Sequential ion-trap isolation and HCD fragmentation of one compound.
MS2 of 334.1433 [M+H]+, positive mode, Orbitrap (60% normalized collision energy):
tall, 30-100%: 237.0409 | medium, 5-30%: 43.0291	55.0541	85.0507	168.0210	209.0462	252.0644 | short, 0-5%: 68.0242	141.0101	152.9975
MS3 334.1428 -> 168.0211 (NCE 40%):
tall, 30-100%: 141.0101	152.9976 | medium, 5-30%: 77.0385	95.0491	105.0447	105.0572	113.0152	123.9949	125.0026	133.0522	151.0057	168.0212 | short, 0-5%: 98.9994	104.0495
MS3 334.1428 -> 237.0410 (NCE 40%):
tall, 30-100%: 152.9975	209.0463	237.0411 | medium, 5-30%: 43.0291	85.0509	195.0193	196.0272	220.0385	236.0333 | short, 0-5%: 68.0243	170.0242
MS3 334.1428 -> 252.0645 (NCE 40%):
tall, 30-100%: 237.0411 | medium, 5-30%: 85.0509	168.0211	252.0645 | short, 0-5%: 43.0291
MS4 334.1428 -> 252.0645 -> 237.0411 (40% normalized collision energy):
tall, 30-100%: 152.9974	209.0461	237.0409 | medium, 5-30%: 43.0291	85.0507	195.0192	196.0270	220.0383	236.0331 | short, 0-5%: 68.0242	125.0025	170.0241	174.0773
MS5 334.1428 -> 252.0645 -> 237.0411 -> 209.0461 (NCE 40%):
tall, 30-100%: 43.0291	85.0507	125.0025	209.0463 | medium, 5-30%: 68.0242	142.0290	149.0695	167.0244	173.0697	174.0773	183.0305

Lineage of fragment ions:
C16H21ClN5O+ -(C7H13)-> C9H8ClN5O+
C16H21ClN5O+ -(C6H10)-> C10H11ClN5O+ -(CH3)-> C9H8ClN5O+ -(CO)-> C8H8ClN5+
FORMULA	C16H20ClN5O
SMILES	COc1ccc(Cl)cc1-c1nc(N)nc(NC2CCCCC2)n1
